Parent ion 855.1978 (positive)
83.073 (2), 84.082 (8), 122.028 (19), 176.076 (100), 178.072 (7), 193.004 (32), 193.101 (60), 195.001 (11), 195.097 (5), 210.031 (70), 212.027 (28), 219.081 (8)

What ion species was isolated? [2M+H]+. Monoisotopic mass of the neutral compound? 427.0944. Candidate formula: C16H21ClF3N3O3S. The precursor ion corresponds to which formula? C32H43Cl2F6N6O6S2+. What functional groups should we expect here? sulfonamide; urea; benzene ring; piperidine; trifluoromethyl; aryl chloride. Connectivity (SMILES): FC(F)(F)c1ccc(CNC(=O)NC2CCN(S(=O)(=O)CC)CC2)c(Cl)c1. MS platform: Bruker timsTOF Pro 2. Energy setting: 60 eV. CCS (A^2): 273.3.
